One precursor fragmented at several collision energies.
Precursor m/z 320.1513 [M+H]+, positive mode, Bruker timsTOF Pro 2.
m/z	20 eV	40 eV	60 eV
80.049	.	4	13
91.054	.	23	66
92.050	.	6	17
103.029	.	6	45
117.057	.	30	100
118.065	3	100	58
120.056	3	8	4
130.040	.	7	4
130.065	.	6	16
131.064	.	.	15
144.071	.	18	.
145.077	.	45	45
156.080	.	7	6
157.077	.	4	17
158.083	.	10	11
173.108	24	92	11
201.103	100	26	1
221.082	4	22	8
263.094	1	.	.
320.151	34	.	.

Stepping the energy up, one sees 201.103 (C12H13N2O+) lose its lead to 117.057 (C8H7N+).
FORMULA: C18H17N5O
SMILES: n1cc(C#N)ccc1NC1CC(=O)N(C2CC2)C1c1cccnc1
